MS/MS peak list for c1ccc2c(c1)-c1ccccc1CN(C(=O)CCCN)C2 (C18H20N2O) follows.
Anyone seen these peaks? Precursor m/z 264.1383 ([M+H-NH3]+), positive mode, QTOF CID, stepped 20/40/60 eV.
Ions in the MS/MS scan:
[264.1396, 100][C18H18NO+] [179.0863, 63][C14H11+] [178.0785, 52][C14H10+] [177.0707, 6][C14H9+] [98.0609, 4][C5H8NO+] [165.0708, 2][C13H9+]
